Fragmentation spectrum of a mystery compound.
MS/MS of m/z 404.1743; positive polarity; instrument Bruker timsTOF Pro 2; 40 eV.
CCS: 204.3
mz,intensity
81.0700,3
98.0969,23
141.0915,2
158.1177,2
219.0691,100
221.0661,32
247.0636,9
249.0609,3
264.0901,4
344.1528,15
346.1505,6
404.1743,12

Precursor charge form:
[M+H]+
Based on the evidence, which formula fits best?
C21H26ClN3O3
Report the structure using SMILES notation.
c1(-n2nc(C)c(CC(=O)NC3(C(=O)OC)CCCCC3)c2C)ccc(Cl)cc1
Putative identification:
methyl 1-{2-[1-(4-chlorophenyl)-3,5-dimethyl-1H-pyrazol-4-yl]acetamido}cyclohexane-1-carboxylate
